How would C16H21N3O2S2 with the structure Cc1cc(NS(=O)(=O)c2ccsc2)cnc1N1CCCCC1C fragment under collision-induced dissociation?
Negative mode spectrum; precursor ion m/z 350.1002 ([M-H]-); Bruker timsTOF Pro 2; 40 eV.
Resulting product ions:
146.9582 38
228.0601 3
267.0143 33
280.0243 4
286.1382 6
292.0217 32
306.0376 6
350.1007 100
CCS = 185.6
